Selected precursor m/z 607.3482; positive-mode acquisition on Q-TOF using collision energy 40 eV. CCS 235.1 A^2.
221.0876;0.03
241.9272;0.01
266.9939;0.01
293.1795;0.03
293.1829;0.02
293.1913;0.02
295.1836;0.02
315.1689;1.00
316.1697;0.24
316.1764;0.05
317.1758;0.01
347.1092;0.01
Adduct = [2M+Na]+
Formula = C16H24N2O3
Fragments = 315.1689 C16H24N2NaO3+
